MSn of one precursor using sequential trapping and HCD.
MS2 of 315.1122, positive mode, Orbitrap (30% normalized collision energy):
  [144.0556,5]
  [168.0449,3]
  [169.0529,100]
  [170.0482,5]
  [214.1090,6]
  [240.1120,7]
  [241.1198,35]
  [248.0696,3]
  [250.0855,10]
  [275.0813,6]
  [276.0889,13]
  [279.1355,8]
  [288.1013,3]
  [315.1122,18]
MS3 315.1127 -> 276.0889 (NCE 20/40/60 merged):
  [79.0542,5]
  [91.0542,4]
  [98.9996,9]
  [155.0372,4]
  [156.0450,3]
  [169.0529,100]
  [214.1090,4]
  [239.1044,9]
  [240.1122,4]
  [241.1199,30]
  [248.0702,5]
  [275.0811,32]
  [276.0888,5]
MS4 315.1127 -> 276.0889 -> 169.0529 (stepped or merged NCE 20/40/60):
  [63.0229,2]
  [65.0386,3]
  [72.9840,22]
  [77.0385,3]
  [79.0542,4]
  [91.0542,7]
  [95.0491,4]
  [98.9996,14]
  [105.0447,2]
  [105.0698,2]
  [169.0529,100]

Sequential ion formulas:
C15H16ClN6+ -(C3H3)-> C12H13ClN6+
Give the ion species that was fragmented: [M+H]+. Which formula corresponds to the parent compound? C15H15ClN6. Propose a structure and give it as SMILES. C#CCN(C)c1c(C#N)cnn1-c1nn2c(c1Cl)CCCC2. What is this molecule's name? Pyraclonil.
